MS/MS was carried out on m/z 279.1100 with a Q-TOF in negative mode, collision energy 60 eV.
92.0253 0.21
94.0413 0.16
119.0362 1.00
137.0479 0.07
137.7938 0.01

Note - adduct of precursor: [M-H]-. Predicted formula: C12H16N4O4. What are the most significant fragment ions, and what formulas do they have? 137.0479 C5H5N4O-; 119.0362 C5H3N4-; 94.0413 C4H4N3-; 92.0253 C4H2N3-. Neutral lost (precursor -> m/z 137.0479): C7H10O3. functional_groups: carboxylic acid; amide. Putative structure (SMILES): Nc1nccnc1C(=O)NC1(CC(=O)O)CCOCC1. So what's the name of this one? 2-[4-(3-aminopyrazine-2-amido)oxan-4-yl]acetic acid.
